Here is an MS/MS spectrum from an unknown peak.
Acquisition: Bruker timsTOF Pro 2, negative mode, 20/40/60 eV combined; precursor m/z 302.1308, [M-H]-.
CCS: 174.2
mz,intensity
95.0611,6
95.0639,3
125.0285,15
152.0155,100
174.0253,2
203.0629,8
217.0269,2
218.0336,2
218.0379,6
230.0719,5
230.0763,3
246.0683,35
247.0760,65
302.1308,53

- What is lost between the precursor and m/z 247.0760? C4H7
- Which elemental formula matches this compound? C16H18FN3O2
- SMILES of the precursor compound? CCn1cc(C(=O)Nc2ccc(F)cc2OCC2CC2)cn1
